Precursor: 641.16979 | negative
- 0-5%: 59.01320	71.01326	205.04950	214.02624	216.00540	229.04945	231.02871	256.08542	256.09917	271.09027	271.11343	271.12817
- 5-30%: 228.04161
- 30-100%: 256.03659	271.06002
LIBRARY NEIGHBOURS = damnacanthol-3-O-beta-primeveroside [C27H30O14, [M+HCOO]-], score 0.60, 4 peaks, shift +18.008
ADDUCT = [M+HCOO]-
FORMULA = C27H32O15
NP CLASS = Polyketides > Xanthones > Methyl xanthones
GROUPS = phenol; alcohol; methoxy; glycoside; benzene ring
SMILES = COc1cc(OC2OC(COC3OC(CO)C(O)C(O)C3O)C(O)C(O)C2O)c2c(c1)cc(O)c1c(=O)cc(C)oc12
NAME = Isorubrofusarin-6-O-|A-gentiobioside
REPORTED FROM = Senna tora, Senna obtusifolia
INSTRUMENT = Orbitrap ID-X
COLLISION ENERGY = NCE 60%
